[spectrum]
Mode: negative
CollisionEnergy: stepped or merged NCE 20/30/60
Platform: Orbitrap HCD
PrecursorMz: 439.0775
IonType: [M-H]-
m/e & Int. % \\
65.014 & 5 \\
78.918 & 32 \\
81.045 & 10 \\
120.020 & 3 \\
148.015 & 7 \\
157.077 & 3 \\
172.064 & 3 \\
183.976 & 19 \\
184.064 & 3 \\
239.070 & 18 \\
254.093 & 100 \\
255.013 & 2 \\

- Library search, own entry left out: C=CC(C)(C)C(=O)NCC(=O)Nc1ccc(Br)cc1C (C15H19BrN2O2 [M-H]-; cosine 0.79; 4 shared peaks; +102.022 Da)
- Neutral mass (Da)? 440.0848
- Formula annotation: C21H21BrN4O2
- Please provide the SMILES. Cc1cc(Br)ccc1NC(=O)CN(C)C(=O)c1cc(Cc2ccccc2)[nH]n1
- What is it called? 2-[1-(3-benzyl-1H-pyrazol-5-yl)-N-methylformamido]-N-(4-bromo-2-methylphenyl)acetamide
